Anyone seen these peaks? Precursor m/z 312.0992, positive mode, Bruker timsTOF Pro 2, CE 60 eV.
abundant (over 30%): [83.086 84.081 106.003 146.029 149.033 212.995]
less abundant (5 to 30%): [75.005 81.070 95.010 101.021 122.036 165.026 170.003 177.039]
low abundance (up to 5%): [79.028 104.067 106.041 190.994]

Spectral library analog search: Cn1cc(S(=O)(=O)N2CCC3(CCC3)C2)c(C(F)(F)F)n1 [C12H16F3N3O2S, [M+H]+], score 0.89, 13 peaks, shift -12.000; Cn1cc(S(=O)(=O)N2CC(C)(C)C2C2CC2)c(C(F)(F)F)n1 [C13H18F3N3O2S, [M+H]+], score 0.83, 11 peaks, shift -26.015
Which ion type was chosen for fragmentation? [M+H]+
Formula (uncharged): C11H16F3N3O2S
Which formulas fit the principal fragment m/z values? 212.995 C5H4F3N2O2S+, 149.033 C5H4F3N2+, 83.086 C6H11+
Total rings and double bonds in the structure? 4
Proposed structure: Cn1cc(S(=O)(=O)N2CCCC2(C)C)c(C(F)(F)F)n1
